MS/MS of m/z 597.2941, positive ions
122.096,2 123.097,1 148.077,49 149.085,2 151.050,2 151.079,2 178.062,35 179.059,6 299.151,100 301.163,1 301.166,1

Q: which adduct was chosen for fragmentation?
[2M+H]+
What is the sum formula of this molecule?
C16H18N4O2
Which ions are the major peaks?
299.151 C16H19N4O2+; 178.062 C8H8N3O2+; 148.077 C9H10NO+
Assigned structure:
CN(C)c1ccc(C(=O)N2CCc3nc[nH]c(=O)c3C2)cc1
Best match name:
6-[4-(dimethylamino)benzoyl]-3H,4H,5H,6H,7H,8H-pyrido[4,3-d]pyrimidin-4-one
Which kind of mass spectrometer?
Bruker timsTOF Pro 2
Which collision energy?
20/40/60 eV combined
Collision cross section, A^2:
246.7
